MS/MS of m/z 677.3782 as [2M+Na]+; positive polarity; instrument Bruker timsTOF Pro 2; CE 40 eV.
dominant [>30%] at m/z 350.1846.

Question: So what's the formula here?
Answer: C19H25N3O2
Question: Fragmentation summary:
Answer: 350.1846 C19H25N3NaO2+
Question: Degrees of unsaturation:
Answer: 9
